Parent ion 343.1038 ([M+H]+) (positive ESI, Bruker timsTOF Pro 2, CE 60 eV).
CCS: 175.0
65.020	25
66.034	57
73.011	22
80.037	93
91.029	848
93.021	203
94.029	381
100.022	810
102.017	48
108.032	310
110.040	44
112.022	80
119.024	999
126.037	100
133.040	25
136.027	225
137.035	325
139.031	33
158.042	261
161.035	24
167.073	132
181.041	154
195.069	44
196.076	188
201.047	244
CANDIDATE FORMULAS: C14H16F2N4O2S (+0.9 ppm), C22H12F2N2 (-1.0 ppm), C15H18O9 (+4.2 ppm), C8H18F4N4O4S (-5.7 ppm), C21H17ClF2 (-6.3 ppm); 92 CHNOPSFCl formulas within 10 ppm
FORMULA: C14H16F2N4O2S
FRAGMENTS: 201.047 C8H7F2N2O2+, 158.042 C7H6F2NO+, 137.035 C6H5N2O2+, 119.024 C6H3N2O+, 108.032 C5H4N2O+, 100.022 C4H6NS+, 94.029 C5H4NO+, 91.029 C5H3N2+
SMILES: CN(CCc1nccs1)C(=O)Nc1cccc(OCC(F)F)n1
